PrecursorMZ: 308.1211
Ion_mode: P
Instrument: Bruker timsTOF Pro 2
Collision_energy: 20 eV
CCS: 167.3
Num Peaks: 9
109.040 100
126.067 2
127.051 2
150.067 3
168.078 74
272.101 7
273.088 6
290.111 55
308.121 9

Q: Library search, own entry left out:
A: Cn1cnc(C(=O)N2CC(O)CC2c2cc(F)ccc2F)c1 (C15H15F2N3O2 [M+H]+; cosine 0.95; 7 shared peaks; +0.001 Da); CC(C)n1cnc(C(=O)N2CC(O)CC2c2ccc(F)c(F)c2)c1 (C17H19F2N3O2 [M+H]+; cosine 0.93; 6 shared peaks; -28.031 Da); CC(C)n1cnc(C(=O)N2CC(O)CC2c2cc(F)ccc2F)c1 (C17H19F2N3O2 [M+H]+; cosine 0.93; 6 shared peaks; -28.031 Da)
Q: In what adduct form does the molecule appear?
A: [M+H]+
Q: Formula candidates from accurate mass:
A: C15H15F2N3O2 (+1.9 ppm), C9H17N5O7 (+3.3 ppm), C13H20F2NO3P (-3.5 ppm), C8H20F3N5S2 (+8.5 ppm); 39 CHNOPSFCl formulas within 10 ppm
Q: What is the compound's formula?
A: C15H15F2N3O2
Q: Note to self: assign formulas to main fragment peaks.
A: 290.111 C15H14F2N3O+; 272.101 C15H12F2N3+; 168.078 C7H10N3O2+
Q: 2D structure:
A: Cn1cnc(C(=O)N2CC(O)CC2c2ccc(F)c(F)c2)c1
